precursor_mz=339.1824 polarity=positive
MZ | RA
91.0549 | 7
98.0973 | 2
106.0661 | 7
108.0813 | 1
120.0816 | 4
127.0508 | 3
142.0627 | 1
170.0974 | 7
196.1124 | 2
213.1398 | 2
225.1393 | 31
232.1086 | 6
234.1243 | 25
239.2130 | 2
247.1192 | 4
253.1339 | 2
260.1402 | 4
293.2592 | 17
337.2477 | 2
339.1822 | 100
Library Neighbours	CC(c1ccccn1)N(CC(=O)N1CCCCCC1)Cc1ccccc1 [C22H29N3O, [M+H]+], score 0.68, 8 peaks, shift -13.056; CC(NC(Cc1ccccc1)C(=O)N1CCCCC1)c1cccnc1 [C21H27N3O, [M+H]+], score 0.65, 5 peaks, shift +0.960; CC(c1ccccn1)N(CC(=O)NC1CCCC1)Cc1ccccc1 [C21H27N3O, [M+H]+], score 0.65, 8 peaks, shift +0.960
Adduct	[M+H]+
Formula	C19H22N4O2
Precursor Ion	C19H23N4O2+
Fragments	260.1402 C14H18N3O2+; 247.1192 C12H15N4O2+; 234.1243 C12H16N3O2+; 232.1086 C12H14N3O2+; 225.1393 C15H17N2+; 120.0816 C8H10N+; 106.0661 C7H8N+; 91.0549 C7H7+
Smiles	CC(c1ccccn1)N(CC(=O)N1CCNC1=O)Cc1ccccc1
Instrument	Bruker timsTOF Pro 2
Collision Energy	20 eV
Ccs	179.2
